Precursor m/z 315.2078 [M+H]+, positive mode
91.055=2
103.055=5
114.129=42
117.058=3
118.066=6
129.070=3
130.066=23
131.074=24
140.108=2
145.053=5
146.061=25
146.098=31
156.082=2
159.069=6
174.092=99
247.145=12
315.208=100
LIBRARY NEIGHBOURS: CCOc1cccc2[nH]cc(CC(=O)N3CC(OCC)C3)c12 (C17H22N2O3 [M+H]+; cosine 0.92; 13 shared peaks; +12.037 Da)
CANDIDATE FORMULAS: C19H26N2O2 (+3.5 ppm), C16H30N2O2S (-7.2 ppm), C14H24F2N6 (-8.0 ppm); 19 CHNOPSFCl formulas within 10 ppm
FORMULA: C19H26N2O2
FRAGMENTS: 174.092 C11H12NO+; 146.098 C10H12N+; 114.129 C7H16N+
DIAGNOSTIC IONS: 130.066 = indolylmethyl (quinolinium)
SMILES: CCOc1cccc2[nH]cc(CC(=O)N(CC)C3CCCC3)c12
INSTRUMENT: Bruker timsTOF Pro 2
COLLISION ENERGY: 20/40/60 eV combined
CCS: 176.3
